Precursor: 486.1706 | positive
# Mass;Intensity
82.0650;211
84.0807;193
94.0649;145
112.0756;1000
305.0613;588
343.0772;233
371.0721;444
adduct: [M+H]+
neutral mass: 485.1630
formula: C24H25ClFN5O3
fragments: 112.0756 C6H10NO+; 94.0649 C6H8N+; 84.0807 C5H10N+; 82.0650 C5H8N+
class: Diazanaphthalenes / Benzodiazines
groups: amide, tertiary amine, aniline nitrogen, benzene ring, pyrimidine, aryl fluoride, aryl chloride
smiles: CN(C)CC=CC(=O)Nc1cc2c(Nc3ccc(F)c(Cl)c3)ncnc2cc1OC1CCOC1
name: Afatinib
instrument: Orbitrap ID-X
collision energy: 45% (normalized)
